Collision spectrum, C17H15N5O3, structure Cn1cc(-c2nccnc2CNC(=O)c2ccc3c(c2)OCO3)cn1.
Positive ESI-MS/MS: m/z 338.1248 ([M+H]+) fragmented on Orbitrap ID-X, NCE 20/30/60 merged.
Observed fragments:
Strong (>30%) | 149.0231 [C8H5O3+]
Medium (5-30%) | 121.0280 [C7H5O2+] 173.0822 [C9H9N4+] 338.1245 [C17H16N5O3+]
Weak (<5%) | 65.0382 [C5H5+] 139.0386
